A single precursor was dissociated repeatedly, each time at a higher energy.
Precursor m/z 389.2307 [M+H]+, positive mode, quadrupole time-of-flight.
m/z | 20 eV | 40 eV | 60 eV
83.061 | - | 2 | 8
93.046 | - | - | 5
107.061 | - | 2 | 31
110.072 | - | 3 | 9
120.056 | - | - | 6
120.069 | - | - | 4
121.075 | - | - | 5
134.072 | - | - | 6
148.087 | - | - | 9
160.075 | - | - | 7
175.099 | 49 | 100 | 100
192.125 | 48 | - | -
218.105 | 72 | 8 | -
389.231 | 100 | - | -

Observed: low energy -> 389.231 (C19H29N6O3+) base peak; high energy -> 175.099 (C9H11N4+) base peak.
For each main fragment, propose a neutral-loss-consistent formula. 218.105 C10H12N5O+, 192.125 C9H14N5+, 175.099 C9H11N4+. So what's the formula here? C19H28N6O3. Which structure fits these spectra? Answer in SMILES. CC(NC(=O)NC(c1nccn1C)c1nccn1C)C1CC(C(=O)O)C1(C)C.
